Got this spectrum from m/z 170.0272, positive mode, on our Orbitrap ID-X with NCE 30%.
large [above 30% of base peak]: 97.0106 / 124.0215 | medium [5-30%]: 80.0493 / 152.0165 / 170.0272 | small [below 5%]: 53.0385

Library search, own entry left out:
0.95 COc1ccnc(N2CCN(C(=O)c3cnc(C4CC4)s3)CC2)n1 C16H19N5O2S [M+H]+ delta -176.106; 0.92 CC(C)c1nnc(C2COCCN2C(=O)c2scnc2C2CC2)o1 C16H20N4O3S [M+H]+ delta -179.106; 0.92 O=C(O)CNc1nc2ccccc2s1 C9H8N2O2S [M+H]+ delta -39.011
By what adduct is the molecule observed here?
[M+H]+
Molecular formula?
C7H7NO2S
Identify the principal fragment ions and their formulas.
152.0165 C7H6NOS+, 124.0215 C6H6NS+
Q: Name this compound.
5-cyclopropyl-1,3-thiazole-4-carboxylic acid
Resolved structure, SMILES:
O=C(O)c1ncsc1C1CC1
